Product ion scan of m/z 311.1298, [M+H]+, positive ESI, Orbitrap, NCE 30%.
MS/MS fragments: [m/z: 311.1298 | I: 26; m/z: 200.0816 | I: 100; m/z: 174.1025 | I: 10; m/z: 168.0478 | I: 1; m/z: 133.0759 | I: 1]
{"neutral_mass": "310.1230", "fragments": "200.0816 C11H10N3O+; 174.1025 C10H12N3+", "formula": "C17H15FN4O", "smiles": "CCc1c(C(=O)Nc2cccc(F)c2)cnn1-c1ccccn1"}
